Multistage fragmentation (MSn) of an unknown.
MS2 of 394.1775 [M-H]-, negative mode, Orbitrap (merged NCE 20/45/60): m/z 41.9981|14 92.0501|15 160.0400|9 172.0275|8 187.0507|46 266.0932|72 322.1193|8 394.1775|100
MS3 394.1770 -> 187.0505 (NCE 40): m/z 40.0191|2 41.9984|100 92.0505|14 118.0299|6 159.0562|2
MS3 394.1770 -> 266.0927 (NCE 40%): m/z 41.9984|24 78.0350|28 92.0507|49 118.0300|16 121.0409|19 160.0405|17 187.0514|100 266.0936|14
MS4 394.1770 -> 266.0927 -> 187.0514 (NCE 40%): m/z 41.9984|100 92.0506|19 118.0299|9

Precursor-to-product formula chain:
C22H24N3O4- -(C12H17NO2)-> C10H7N2O2-
C22H24N3O4- -(C7H12O2)-> C15H12N3O2- -(C5H5N)-> C10H7N2O2-
Give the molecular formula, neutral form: C22H25N3O4
Translate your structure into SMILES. CCOC1CC(NC(=O)c2cccc(NC(=O)c3cccnc3)c2)C12CCCO2
